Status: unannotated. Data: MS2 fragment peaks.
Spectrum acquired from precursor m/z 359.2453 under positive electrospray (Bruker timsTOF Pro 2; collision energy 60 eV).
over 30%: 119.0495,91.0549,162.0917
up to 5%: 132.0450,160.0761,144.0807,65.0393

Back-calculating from [M+H]+, 359.2453 - 1.0073 yields a neutral mass of 358.2380 Da.
Taking C20H30N4O2 from the 21 candidates at 10 ppm (+3.2 ppm error, RDBE 8).
Fragment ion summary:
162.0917 C10H12NO+, loss of C10H19N3O
132.0450 C8H6NO+, loss of C12H25N3O
119.0495 C8H7O+, loss of C12H24N4O
91.0549 C7H7+, loss of C13H24N4O2; benzyl/tropylium
Fragment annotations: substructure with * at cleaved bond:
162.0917 *C(=O)c1ccccc1CN(C)C
119.0495 *Cc1ccccc1C(*)=O
91.0549 *Cc1ccccc1*
Top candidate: 3-(4-{2-[(dimethylamino)methyl]benzoyl}piperazin-1-yl)azepan-2-one, C20H30N4O2, SMILES CN(C)Cc1ccccc1C(=O)N1CCN(C2CCCCNC2=O)CC1
